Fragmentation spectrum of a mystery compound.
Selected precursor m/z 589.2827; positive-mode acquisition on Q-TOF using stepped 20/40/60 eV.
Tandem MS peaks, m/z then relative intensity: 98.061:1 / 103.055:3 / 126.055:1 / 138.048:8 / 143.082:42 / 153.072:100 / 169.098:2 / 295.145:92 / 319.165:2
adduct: [2M+H]+
precursor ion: C30H39F2N4O6+
formula: C15H19FN2O3
rdbe: 7
smiles: COc1ccc(F)cc1C(C)NC(=O)C1CC(=O)N(C)C1
